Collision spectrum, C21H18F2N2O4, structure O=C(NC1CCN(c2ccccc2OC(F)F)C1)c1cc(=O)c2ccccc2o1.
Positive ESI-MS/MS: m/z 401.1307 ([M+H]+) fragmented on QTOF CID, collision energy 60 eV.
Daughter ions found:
**S above 30% of base peak** 89.039 [C7H5+] 131.050 144.081 [C10H10N+] 172.077 186.056
**M 5-30%** 132.046 133.053 170.061
CCS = 193.8
